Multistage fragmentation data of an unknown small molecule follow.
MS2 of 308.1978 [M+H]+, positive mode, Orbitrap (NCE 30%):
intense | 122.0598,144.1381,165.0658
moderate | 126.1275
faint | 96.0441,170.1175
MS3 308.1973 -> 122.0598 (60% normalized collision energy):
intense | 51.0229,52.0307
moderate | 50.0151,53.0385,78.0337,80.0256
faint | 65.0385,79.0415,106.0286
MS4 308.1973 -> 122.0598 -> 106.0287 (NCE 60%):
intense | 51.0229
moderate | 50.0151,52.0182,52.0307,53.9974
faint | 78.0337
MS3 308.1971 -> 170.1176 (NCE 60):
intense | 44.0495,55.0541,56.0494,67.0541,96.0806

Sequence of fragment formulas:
C16H26N3O3+ -(C9H18N2O2)-> C7H8NO+ -(CH4)-> C6H4NO+
C16H26N3O3+ -(C7H10N2O)-> C9H16NO2+
formula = C16H25N3O3
smiles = COc1ccc(CNC(=O)N2CCC(O)CC(C)(C)C2)nc1
